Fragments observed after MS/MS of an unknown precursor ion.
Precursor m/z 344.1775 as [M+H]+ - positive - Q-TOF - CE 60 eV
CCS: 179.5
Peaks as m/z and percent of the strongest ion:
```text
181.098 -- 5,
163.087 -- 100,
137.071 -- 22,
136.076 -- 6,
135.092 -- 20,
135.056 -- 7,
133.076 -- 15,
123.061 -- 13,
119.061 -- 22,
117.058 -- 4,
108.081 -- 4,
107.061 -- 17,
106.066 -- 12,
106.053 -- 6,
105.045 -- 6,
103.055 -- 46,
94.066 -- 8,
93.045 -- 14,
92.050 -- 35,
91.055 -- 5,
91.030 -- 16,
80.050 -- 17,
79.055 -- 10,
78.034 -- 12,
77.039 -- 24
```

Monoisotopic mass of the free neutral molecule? 343.1696
What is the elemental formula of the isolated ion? C19H23FN3O2+
m/z 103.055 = C8H7+
Which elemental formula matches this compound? C19H22FN3O2
Anyone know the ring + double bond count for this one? 10
In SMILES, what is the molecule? N1(c2ccnc(C(=O)N(C)CCc3ccc(F)cc3)c2)CCOCC1
